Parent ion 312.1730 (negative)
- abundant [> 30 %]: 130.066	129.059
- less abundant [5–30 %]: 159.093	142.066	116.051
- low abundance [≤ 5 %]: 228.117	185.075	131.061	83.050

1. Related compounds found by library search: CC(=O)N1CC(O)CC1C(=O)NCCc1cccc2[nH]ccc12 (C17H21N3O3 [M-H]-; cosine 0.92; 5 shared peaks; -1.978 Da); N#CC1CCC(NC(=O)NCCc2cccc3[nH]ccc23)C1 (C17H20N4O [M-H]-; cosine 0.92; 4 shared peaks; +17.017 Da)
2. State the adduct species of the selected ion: [M-H]-
3. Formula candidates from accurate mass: C18H23N3O2 (+4.0 ppm), C10H28ClN7S (-4.0 ppm), C14H29ClFNO3 (-5.5 ppm), C13H21F2N7 (-7.6 ppm), C13H23F4N3O (+8.1 ppm); 25 CHNOPSFCl formulas within 10 ppm
4. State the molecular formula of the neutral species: C18H23N3O2
5. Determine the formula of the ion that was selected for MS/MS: C18H22N3O2-
6. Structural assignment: O=C(NCCc1ccc2[nH]ccc2c1)N1C2CCC1CC(O)C2
7. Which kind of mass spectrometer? Bruker timsTOF Pro 2
8. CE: 60 eV
9. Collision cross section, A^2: 171.6
